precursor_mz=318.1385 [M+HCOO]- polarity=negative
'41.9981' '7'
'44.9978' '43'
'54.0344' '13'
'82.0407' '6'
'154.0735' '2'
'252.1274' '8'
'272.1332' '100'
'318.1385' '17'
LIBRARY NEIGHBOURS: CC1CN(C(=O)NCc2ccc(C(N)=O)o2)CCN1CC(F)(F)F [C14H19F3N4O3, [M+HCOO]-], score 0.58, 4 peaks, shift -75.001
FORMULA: C11H17F2N5O
FRAGMENTS: 272.1332 C11H16F2N5O-; 82.0407 C3H4N3-; 54.0344 C3H4N-; 41.9981 CNO-
SMILES: C(=O)(NCc1cnnn1C)NC1CCC(F)(F)CC1
INSTRUMENT: Orbitrap ID-X
COLLISION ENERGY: merged NCE 15/20/60
